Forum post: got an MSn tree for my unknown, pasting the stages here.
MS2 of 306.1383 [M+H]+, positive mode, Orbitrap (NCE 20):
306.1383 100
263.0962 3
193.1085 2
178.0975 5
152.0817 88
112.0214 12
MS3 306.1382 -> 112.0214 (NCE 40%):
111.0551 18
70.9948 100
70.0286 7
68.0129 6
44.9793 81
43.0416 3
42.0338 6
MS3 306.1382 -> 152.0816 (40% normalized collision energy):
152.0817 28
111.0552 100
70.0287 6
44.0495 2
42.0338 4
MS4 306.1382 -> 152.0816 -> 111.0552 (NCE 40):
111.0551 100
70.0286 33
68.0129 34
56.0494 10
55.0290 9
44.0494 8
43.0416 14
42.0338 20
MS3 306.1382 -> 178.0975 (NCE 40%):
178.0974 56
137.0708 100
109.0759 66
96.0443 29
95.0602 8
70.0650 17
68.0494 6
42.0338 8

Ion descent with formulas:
C14H20N5OS+ -(C9H14N4O)-> C5H6NS+
C14H20N5OS+ -(C7H10N2S)-> C7H10N3O+ -(C2H3N)-> C5H7N2O+
C14H20N5OS+ -(C5H8N2S)-> C9H12N3O+
Neutral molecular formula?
C14H19N5OS
Proposed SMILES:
COc1cc(N2CCN(Cc3csc(C)n3)CC2)ncn1
